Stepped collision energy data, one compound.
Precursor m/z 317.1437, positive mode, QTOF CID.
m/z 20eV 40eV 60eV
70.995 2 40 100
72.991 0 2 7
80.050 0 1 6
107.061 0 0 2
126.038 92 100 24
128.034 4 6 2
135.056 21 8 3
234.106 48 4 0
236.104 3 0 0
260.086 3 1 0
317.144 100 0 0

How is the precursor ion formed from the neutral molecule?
[M+H]+
Assign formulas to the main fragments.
234.106 C12H16N3S+; 135.056 C7H7N2O+; 126.038 C6H8NS+
Top-ranked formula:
C16H20N4OS
Structure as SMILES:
C=CCNC(=O)c1ccc(N(C)Cc2csc(CC)n2)nc1
